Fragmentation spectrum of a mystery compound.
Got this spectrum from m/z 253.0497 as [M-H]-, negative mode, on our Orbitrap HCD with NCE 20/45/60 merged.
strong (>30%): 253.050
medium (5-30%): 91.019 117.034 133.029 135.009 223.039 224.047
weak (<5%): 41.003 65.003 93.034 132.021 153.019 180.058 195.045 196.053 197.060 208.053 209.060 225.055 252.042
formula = C15H10O4
smiles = O=C1C(=Cc2ccc(O)cc2)Oc2cc(O)ccc21
name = Hispidol
